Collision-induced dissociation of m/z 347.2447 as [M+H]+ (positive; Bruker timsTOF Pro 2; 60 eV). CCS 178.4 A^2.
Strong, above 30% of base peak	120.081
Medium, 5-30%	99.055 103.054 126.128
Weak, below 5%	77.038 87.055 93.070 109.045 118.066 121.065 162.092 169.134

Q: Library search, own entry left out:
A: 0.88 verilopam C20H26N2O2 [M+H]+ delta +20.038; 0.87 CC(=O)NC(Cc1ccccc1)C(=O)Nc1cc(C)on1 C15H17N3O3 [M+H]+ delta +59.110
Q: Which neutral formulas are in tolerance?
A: C19H30N4O2 (+1.6 ppm), C16H34N4O2S (-8.2 ppm), C16H31F5N2 (-9.6 ppm); 17 CHNOPSFCl formulas within 10 ppm
Q: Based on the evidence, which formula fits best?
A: C19H30N4O2
Q: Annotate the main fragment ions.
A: 126.128 C8H16N+, 120.081 C8H10N+, 103.054 C8H7+, 99.055 C4H7N2O+, 87.055 C3H7N2O+
Q: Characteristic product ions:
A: 77.038 = phenyl
Q: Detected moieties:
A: amide; tertiary amine; urea; benzene ring; piperidine
Q: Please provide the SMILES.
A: CC(=O)Nc1ccc(CCNC(=O)NCCN2CCCCC2C)cc1
